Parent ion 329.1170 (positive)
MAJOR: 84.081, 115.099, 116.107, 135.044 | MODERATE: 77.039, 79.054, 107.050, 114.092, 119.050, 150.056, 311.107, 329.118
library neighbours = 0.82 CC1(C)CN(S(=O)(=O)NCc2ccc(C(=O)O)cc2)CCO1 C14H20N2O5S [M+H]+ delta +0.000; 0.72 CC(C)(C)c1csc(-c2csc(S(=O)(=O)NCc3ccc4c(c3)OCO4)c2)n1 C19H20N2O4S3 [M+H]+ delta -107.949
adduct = [M+H]+
formula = C14H20N2O5S
fragments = 311.107 C14H19N2O4S+, 135.044 C8H7O2+, 116.107 C6H14NO+, 115.099 C6H13NO+, 114.092 C6H12NO+, 107.050 C7H7O+, 84.081 C5H10N+, 77.039 C6H5+
smiles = C(NS(=O)(=O)N1CCOC(C)(C)C1)c1cccc(C(=O)O)c1
instrument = Bruker timsTOF Pro 2
collision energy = stepped 20/40/60 eV
ccs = 165.9
